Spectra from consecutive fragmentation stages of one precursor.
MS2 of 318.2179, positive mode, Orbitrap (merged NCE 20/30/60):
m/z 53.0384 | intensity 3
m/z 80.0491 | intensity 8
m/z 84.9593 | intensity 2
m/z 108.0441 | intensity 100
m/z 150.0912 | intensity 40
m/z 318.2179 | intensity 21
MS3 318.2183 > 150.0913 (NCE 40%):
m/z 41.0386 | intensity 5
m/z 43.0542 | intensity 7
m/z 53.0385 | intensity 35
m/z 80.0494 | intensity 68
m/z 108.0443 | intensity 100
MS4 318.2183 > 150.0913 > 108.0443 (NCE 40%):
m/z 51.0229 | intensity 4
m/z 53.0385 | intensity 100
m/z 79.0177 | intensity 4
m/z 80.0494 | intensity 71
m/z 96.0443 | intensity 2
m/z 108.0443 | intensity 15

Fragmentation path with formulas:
C18H28N3O2+ -(C9H16N2O)-> C9H12NO+ -(C3H6)-> C6H6NO+
{"adduct": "[M+H]+", "formula": "C18H27N3O2", "smiles": "CCCOc1ccc(CN2CCC(NC(=O)C3CCC3)C2)cn1", "name": "N-{1-[(6-PROPOXYPYRIDIN-3-YL)METHYL]PYRROLIDIN-3-YL}CYCLOBUTANECARBOXAMIDE"}
